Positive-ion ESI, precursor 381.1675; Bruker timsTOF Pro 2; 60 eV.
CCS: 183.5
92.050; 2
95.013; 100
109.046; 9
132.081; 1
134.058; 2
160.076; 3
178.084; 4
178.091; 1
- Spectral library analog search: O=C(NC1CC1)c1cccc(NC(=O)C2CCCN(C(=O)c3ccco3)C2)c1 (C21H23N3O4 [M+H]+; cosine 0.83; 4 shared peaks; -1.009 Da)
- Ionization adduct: [M+H]+
- Exact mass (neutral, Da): 380.1597
- Which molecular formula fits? C19H20N6O3
- Index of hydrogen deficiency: 13
- Putative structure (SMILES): O=C(Nc1cccc(-c2nnnn2C)c1)C1CCCCN1C(=O)c1ccco1
- What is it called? 1-(furan-2-carbonyl)-N-[3-(1-methyl-1H-1,2,3,4-tetrazol-5-yl)phenyl]piperidine-2-carboxamide
